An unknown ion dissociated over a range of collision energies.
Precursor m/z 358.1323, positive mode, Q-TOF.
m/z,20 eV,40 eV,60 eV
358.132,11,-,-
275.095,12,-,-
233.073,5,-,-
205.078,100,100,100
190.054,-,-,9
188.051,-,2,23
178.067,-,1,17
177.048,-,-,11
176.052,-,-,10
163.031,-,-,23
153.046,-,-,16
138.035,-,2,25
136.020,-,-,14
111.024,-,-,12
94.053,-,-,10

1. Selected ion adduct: [M+H]+
2. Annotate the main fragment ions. 275.095 C13H12FN4O2+, 205.078 C11H10FN2O+, 188.051 C11H7FNO+, 178.067 C10H9FNO+, 177.048 C9H6FN2O+, 163.031 C8H4FN2O+, 153.046 C7H6FN2O+, 138.035 C7H5FNO+
3. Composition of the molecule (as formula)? C17H16FN5O3
4. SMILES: O=C(NC1CC1)c1noc(C2CCCN2c2nc3cc(F)ccc3o2)n1
5. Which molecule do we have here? N-cyclopropyl-5-[1-(5-fluoro-1,3-benzoxazol-2-yl)pyrrolidin-2-yl]-1,2,4-oxadiazole-3-carboxamide
